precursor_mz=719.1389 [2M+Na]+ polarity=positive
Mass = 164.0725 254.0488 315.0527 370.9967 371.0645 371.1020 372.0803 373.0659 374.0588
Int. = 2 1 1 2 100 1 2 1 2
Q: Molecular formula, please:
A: C17H14F2N2O2S
Q: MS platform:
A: Bruker timsTOF Pro 2
Q: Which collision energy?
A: 60 eV
Q: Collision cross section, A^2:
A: 239.0
